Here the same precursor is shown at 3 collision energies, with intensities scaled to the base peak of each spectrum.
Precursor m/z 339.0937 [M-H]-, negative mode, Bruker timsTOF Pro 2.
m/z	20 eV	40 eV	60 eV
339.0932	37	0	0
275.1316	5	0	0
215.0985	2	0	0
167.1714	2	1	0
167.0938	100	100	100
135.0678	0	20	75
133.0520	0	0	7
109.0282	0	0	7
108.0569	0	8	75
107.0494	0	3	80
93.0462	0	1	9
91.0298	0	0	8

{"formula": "C14H17FN4O3S", "smiles": "COC1CN(S(=O)(=O)Cc2ccc(F)cc2)CC1c1c[nH]nn1"}
